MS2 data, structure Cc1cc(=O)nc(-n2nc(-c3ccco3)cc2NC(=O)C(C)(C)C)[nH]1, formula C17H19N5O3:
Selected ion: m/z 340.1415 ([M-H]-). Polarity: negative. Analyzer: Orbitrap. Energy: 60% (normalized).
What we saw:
strong (>30%): 125.0353
medium (5-30%): 41.9980 232.1093
weak (<5%): 107.0248 174.0308
